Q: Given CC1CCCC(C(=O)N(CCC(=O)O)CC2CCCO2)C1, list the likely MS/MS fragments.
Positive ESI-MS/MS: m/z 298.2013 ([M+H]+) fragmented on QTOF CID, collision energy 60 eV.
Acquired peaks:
**>30%** 70.065 [C4H8N+] 85.064 [C5H9O+] 96.081 [C6H10N+] 97.101 [C7H13+] 114.092 [C6H12NO+]
**5-30%** 67.054 [C5H7+] 68.049 [C4H6N+] 69.069 [C5H9+] 72.045 [C3H6NO+] 79.053 [C6H7+] 80.049 [C5H6N+] 81.057 [C5H7N+] 83.049 [C5H7O+] 84.044 [C4H6NO+] 84.080 [C5H10N+] 86.060 [C4H8NO+] 94.066 [C6H8N+]
**<5%** 71.049 [C4H7O+] 110.061 [C6H8NO+] 156.105 [C8H14NO2+]
Collision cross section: 172.0
